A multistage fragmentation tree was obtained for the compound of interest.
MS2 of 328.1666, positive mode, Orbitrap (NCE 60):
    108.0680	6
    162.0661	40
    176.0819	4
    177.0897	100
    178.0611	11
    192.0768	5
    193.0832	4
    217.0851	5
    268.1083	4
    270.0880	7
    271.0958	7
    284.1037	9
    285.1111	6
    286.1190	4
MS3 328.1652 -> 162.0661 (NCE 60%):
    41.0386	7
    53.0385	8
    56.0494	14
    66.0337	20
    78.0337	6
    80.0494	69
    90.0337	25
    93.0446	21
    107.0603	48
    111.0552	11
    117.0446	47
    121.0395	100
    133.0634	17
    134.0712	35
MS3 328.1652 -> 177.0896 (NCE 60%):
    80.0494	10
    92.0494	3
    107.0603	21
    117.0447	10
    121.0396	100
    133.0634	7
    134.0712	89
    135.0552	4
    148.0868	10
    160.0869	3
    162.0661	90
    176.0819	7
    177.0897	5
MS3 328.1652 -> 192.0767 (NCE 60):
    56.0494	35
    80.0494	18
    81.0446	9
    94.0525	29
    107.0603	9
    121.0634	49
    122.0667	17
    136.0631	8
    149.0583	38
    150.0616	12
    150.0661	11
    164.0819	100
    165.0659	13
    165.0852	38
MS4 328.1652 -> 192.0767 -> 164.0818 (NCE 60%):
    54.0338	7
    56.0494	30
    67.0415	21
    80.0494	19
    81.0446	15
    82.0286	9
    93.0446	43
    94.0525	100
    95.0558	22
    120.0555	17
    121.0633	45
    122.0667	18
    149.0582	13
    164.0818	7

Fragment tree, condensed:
C18H22N3O3+ -(C10H14O2)-> C8H8N3O+
C18H22N3O3+ -(C9H11O2)-> C9H11N3O+
C18H22N3O3+ -(C9H12O)-> C9H10N3O2+ -(CO)-> C8H10N3O+
{"adduct": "[M+H]+", "formula": "C18H21N3O3", "smiles": "CCCOc1cccc(Oc2cc3c(cc2N)n(C)c(=O)n3C)c1"}
